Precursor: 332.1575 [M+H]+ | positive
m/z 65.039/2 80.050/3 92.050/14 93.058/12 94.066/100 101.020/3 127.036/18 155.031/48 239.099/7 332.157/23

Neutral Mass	331.1496
Formula	C18H19F2N3O
Groups	amide, tertiary amine, benzene ring, pyridine, piperazine, aryl fluoride
Name	1-(2,5-difluoro-4-methylbenzoyl)-4-[(pyridin-3-yl)methyl]piperazine
Smiles	Cc1cc(F)c(C(=O)N2CCN(Cc3cccnc3)CC2)cc1F
Instrument	Bruker timsTOF Pro 2
Collision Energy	stepped 20/40/60 eV
Ccs	178.0
